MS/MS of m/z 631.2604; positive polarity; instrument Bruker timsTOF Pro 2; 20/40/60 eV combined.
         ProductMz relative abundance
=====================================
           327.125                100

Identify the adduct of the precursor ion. [2M+Na]+
Neutral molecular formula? C15H20N4OS
Main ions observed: 327.125 C15H20N4NaOS+
